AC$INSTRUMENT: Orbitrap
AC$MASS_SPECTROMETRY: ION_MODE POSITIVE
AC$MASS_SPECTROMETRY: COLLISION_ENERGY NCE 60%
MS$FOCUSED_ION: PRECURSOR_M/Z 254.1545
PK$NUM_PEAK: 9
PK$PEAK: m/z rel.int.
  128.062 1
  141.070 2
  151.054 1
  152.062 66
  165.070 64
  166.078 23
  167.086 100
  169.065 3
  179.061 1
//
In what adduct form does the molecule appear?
[M+H]+
Molecular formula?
C17H19NO
Identify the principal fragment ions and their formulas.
167.086 C13H11+, 166.078 C13H10+, 165.070 C13H9+
Annotated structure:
c1cccc(C(c2ccccc2)N2CC(O)C2C)c1
